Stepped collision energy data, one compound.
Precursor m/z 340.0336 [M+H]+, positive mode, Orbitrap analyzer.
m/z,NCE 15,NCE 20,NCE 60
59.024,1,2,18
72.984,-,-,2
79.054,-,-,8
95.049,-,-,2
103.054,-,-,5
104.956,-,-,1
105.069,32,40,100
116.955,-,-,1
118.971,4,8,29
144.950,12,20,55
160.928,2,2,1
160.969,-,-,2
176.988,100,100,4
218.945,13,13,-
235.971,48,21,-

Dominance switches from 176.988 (C5H6ClN2OS+) to 105.069 (C8H9+) across the collision energy range.
For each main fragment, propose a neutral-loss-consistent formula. 235.971 C6H7ClN3OS2+; 218.945 C6H4ClN2OS2+; 176.988 C5H6ClN2OS+; 144.950 C5H2ClOS+; 118.971 C4H4ClS+; 105.069 C8H9+; 59.024 CH3N2O+. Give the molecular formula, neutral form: C14H14ClN3OS2. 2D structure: CC(NC(=S)NNC(=O)c1ccc(Cl)s1)c1ccccc1.
